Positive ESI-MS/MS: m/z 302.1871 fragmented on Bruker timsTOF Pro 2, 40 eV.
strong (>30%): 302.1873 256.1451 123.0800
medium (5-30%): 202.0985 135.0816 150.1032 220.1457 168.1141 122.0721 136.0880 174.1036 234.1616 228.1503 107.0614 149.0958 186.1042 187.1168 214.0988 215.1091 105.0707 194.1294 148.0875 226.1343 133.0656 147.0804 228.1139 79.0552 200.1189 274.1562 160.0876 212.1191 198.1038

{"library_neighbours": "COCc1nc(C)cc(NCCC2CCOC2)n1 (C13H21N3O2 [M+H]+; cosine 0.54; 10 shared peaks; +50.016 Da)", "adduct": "[M+H]+", "neutral_mass": "301.1790", "candidate_formulas": "C10H23N9S (+0.4 ppm), C17H23N3O2 (+2.6 ppm), C12H24ClN7 (+5.5 ppm), C12H23F4N3O (+7.0 ppm), C12H21F2N7 (-9.4 ppm); 15 CHNOPSFCl formulas within 10 ppm", "formula": "C17H23N3O2", "precursor_ion": "C17H24N3O2+", "fragments": "256.1451 C15H18N3O+, 202.0985 C11H12N3O+, 150.1032 C8H12N3+, 135.0816 C9H11O+, 123.0800 C8H11O+", "smiles": "CCOCc1nc(C)cc(N2CCCCC2c2ccco2)n1"}
